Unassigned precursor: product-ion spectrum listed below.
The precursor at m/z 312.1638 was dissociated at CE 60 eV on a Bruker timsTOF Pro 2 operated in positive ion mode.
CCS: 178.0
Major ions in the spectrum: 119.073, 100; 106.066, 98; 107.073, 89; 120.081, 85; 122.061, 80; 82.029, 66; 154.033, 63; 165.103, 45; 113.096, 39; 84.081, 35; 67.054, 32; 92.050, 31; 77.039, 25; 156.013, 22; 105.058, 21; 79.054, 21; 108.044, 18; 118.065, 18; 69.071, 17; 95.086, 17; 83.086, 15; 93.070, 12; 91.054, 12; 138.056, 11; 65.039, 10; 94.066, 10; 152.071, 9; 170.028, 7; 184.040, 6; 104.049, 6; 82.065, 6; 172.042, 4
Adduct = [M+H]+
Neutral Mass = 311.1555
Precursor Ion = C16H26NO3S+
Fragments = 119.073 C8H9N+, 107.073 C7H9N+, 106.066 C7H8N+
Diagnostic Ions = 77.039 = phenyl
Formula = C16H25NO3S
Rdbe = 5
Groups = aniline nitrogen, benzene ring
Smiles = CCS(=O)(=O)c1ccc(N(C)CCC2CCOCC2)cc1
